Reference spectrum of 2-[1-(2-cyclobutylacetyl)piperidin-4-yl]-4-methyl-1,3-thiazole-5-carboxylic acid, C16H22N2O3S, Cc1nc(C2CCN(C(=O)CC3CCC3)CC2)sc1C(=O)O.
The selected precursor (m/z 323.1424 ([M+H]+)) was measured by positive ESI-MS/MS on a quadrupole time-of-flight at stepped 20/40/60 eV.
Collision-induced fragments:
82.0655  0.064, 94.0655  0.032, 95.0731  0.023, 140.0528  0.046, 144.0118  0.064
166.0686  0.026, 181.0196  0.021, 182.0270  0.021, 184.0432  0.021, 194.0268  0.021
195.0348  0.022, 210.0584  0.225, 225.0695  0.064, 227.0851  1.000, 305.1329  0.024
323.1426  0.431
